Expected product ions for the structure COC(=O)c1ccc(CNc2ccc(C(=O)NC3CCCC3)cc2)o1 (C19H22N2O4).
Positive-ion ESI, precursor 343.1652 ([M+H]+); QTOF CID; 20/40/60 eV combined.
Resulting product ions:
Intense (above 30% of base peak): 111.0444 139.0394 258.0765 343.1660 | Moderate (5-30%): 79.0183 83.0496 106.0655 124.0397 | Faint (below 5%): 81.0340 120.0449 144.0811 172.0761 215.0822 232.0967 243.0768 311.1397
